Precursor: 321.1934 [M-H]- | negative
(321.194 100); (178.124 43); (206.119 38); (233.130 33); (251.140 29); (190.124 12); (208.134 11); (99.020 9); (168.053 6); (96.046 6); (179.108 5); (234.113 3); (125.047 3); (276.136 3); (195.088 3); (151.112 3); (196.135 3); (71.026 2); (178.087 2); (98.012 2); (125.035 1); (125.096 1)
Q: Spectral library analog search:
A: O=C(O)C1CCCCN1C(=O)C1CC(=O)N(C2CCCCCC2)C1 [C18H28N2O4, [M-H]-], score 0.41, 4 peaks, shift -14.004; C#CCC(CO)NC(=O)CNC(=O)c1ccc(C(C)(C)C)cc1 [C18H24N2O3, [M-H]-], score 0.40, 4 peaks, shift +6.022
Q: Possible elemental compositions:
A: C16H26N4O3 (+0.6 ppm), C10H27N8O2P (+3.8 ppm), C15H30O7 (+4.7 ppm), C9H23FN10O2 (+5.4 ppm), C12H22N10O (+8.9 ppm); 18 CHNOPSFCl formulas within 10 ppm
Q: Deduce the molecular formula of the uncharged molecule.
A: C16H26N4O3
Q: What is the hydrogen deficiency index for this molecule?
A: 6
Q: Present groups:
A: amide, alcohol
Q: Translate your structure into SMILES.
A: CN(C)c1noc(CNC(=O)C2CC(O)(C3CCCCC3)C2)n1
Q: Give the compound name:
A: 3-cyclohexyl-N-{[3-(dimethylamino)-1,2,4-oxadiazol-5-yl]methyl}-3-hydroxycyclobutane-1-carboxamide
Q: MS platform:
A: Bruker timsTOF Pro 2
Q: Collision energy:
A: 20 eV
Q: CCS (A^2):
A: 189.1
